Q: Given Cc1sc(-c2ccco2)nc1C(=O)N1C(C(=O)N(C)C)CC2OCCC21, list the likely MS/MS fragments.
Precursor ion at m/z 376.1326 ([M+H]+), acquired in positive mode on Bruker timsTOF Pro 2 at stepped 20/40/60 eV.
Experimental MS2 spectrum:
mz,intensity,formula
376.134,25,C18H22N3O4S+
303.081,17,C15H15N2O3S+
192.013,100,C9H6NO2S+
164.017,17,C8H6NOS+
122.990,6,
110.991,3,C5H3OS+
Collision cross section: 185.5
